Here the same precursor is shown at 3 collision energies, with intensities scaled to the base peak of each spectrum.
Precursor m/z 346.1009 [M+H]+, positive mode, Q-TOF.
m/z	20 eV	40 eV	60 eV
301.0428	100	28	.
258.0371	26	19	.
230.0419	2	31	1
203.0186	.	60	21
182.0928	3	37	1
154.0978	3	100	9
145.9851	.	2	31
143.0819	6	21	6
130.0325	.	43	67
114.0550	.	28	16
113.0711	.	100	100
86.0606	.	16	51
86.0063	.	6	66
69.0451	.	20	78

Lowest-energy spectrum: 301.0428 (C10H13N4O3S2+) on top. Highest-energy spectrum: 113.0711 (C5H9N2O+) on top.
- Give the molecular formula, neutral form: C12H19N5O3S2
- Structure, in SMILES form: CCNC(=O)NC(=O)C(C)Sc1nnc(N2CCOCC2)s1
- Give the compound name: 3-ethyl-1-(2-{[5-(morpholin-4-yl)-1,3,4-thiadiazol-2-yl]sulfanyl}propanoyl)urea
